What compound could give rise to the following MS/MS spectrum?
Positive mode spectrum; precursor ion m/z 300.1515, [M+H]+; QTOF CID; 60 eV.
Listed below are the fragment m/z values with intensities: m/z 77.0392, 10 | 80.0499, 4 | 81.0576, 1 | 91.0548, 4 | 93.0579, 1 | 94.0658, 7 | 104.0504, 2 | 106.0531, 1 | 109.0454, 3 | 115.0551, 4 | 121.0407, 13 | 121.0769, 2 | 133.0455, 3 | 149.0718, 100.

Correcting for [M+H]+, the parent compound comes out at 300.1515 - 1.0073 = 299.1442 Da.
Formula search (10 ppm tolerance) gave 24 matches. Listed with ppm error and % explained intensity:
C14H19F2N3O2 -1.0 ppm, 100%
C17H18FN3O +2.8 ppm, 100%
C9H17N9O3 -4.1 ppm, 97%
C14H22FN3OS -8.5 ppm, 100%
C17H18FN3O and C14H19F2N3O2 tie on the fragments. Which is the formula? C17H18FN3O (+2.8 ppm, RDBE 10).
Identify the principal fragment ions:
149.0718 C8H9N2O+, loss of C9H10FN
121.0407 C6H5N2O+, loss of C11H14FN
91.0548 C7H7+, loss of C10H12FN3O; benzyl/tropylium
Portions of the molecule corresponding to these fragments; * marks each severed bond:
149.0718 *C(=O)c1[nH]nc2c1CCCC2
Record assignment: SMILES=c1(C(=O)NC2CC2c2cccc(F)c2)[nH]nc2c1CCCC2; formula=C17H18FN3O
